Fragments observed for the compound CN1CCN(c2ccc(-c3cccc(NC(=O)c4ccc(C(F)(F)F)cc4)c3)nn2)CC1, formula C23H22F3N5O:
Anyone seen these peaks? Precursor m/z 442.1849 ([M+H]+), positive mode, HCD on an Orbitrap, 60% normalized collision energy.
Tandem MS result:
42.034 / 5, 56.049 / 8, 58.065 / 5, 70.065 / 10, 82.065 / 6, 84.080 / 14, 97.075 / 22, 98.083 / 7, 121.075 / 5, 150.102 / 33, 173.020 / 34, 185.094 / 7, 196.086 / 4, 212.105 / 21, 214.097 / 7, 238.120 / 5, 317.090 / 6, 385.127 / 100, 411.142 / 27
